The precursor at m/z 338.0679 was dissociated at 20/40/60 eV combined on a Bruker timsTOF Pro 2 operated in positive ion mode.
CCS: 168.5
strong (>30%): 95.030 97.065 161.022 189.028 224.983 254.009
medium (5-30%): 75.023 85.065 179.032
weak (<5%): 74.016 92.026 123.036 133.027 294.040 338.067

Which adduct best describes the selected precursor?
[M+H-H2O]+
What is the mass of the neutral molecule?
355.0701
Formulas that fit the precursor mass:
C13H16F3NO5S (+3.0 ppm), C12H19Cl2F4NO2 (-4.8 ppm), C16H10F5N3O (-9.1 ppm); 111 CHNOPSFCl formulas within 10 ppm
What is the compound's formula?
C13H16F3NO5S
SMILES:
CC1OCCC1(O)CNS(=O)(=O)c1cccc(OC(F)(F)F)c1
